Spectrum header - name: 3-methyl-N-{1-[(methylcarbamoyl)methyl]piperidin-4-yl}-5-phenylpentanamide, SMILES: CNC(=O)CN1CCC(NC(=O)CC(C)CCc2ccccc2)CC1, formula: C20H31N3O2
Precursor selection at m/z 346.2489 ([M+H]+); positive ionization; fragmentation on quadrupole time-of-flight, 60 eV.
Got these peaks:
(244.170,2) [C16H22NO+];(131.086,49) [C10H11+];(129.070,7) [C10H9+];(124.076,3) [C7H10NO+];(116.062,5) [C9H8+];(105.070,6) [C8H9+];(101.071,4) [C4H9N2O+];(96.081,34) [C6H10N+];(91.054,100) [C7H7+];(84.081,9) [C5H10N+];(70.065,19) [C4H8N+];(65.039,2) [C5H5+]
